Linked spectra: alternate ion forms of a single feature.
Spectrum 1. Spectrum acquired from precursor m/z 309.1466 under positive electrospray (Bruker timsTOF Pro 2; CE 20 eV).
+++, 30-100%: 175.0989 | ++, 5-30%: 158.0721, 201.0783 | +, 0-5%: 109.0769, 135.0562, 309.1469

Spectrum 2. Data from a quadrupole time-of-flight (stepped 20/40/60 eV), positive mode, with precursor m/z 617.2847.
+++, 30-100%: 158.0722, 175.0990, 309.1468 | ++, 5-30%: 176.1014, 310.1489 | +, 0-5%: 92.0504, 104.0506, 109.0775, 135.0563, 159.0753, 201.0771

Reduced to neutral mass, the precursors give 308.1393 from 309.1466 as [M+H]+; 308.1387 from 617.2847 as [2M+H]+.
{"formula": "C16H16N6O", "fragments": "from the [M+H]+ precursor, 201.0783 C10H9N4O+, 175.0989 C9H11N4+, 158.0721 C9H8N3+, 135.0562 C7H7N2O+", "smiles": "O=C(NCc1cccnc1)NCc1nc(-c2ccccc2)n[nH]1"}
